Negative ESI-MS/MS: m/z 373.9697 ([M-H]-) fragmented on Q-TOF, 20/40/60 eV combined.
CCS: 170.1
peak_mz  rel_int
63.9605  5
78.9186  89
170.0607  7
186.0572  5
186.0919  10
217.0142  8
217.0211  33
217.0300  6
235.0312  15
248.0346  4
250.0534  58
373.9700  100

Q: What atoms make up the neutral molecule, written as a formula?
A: C13H14BrNO5S
Q: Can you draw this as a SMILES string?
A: CS(=O)(=O)c1cc(C(=O)N2CCCC2C(=O)O)ccc1Br
